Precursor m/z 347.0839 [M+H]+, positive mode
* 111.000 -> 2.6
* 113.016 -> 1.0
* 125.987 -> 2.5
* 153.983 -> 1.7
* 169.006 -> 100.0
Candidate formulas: C14H19ClN2O4S (+3.5 ppm), C11H17ClF2N2O6 (+6.7 ppm), C12H18F4N2OS2 (-8.8 ppm); 116 CHNOPSFCl formulas within 10 ppm. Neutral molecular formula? C14H19ClN2O4S. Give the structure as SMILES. COc1cc(Cl)ccc1C(=O)N1CCC(CS(N)(=O)=O)CC1. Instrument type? Bruker timsTOF Pro 2. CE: 40 eV. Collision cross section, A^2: 178.9.
